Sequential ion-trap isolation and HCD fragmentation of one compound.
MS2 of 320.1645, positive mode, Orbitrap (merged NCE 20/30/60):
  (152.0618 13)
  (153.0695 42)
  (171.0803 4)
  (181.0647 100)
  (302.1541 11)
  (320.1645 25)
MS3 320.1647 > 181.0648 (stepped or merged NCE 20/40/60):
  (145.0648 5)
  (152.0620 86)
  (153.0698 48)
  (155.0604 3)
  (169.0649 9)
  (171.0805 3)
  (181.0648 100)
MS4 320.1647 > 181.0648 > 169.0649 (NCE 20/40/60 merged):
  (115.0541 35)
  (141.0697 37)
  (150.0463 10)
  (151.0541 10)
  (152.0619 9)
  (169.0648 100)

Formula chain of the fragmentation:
C21H22NO2+ -(C8H13NO)-> C13H9O+ -(C)-> C12H9O+
Adduct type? [M+H]+
Formula: C21H21NO2
What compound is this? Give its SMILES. O=C(c1ccc(-c2ccccc2)cc1)N1CC2CC3CC2C1C3O
